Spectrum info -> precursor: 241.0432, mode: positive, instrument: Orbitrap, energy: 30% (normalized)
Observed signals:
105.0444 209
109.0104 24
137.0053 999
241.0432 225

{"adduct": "[M+H]+", "neutral_mass": "240.0357", "formula": "C13H8N2OS", "class": "Benzothiazines", "groups": "benzene ring, pyridine", "smiles": "O=c1nc(-c2ccccn2)sc2ccccc12"}
